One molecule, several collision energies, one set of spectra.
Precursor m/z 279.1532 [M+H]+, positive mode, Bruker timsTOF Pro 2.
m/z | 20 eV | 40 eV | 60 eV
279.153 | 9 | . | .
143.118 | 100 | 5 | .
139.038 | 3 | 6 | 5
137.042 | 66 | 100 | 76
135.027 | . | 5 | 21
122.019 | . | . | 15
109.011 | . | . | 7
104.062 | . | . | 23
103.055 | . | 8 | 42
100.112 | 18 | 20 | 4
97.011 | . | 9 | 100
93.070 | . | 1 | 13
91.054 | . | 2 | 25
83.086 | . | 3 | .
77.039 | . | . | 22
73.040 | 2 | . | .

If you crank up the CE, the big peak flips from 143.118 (C7H15N2O+) to 97.011 (C5H5S+).
1. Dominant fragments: 143.118 C7H15N2O+, 137.042 C8H9S+, 135.027 C8H7S+, 122.019 C7H6S+, 100.112 C6H14N+, 97.011 C5H5S+
2. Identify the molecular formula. C15H22N2OS
3. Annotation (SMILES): CCC1(CNC(=O)NC2CCCc3sccc32)CC1
